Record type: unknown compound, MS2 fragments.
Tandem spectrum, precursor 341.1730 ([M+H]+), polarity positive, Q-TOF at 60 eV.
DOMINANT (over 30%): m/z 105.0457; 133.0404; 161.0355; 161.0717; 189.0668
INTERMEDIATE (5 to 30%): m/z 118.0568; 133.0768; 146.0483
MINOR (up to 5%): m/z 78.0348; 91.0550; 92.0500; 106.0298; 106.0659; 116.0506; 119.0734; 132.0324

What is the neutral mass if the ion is [M+H]+? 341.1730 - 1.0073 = 340.1657 Da.
Accurate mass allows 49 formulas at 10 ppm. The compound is C17H20N6O2 (+2.8 ppm, 11 rings plus double bonds).
With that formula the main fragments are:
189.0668 C10H9N2O2+, loss of C7H12N4
161.0717 C9H9N2O+, loss of C8H12N4O
161.0355 C8H5N2O2+, loss of C9H16N4
133.0404 C7H5N2O+, loss of C10H16N4O
105.0457 C6H5N2+, loss of C11H16N4O2
Bond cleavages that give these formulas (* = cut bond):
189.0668 *C(=O)c1ccc2c(c1)[nH]c(=O)n2CC
161.0717 *c1ccc2c(c1)[nH]c(=O)n2CC
161.0355 *C(=O)c1ccc2c(c1)[nH]c(=O)n2*
133.0404 *c1ccc2c(c1)[nH]c(=O)n2*
Taken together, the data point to CCn1c(=O)[nH]c2cc(C(=O)N3CCC(n4cncn4)CC3)ccc21 (C17H20N6O2).
